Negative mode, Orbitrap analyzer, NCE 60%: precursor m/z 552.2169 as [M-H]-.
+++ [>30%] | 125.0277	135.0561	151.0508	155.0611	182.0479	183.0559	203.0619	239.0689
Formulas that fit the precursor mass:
C30H28FN7O3 (+0.7 ppm), C21H34ClF6N5O3 (-2.3 ppm), C23H41Cl2N5O4S (-2.6 ppm), C24H30F3N7O5 (-3.4 ppm); 201 CHNOPSFCl formulas within 5 ppm
MolecularFormula:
C30H28FN7O3
Which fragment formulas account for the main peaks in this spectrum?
183.0559 C11H7N2O-, 151.0508 C7H7N2O2-, 135.0561 C7H7N2O-
Class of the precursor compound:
Organic oxygen compounds > Organooxygen compounds > Ethers
What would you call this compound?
Rebastinib
Resolved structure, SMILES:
CNC(=O)c1cc(Oc2ccc(NC(=O)Nc3cc(C(C)(C)C)nn3-c3ccc4ncccc4c3)c(F)c2)ccn1
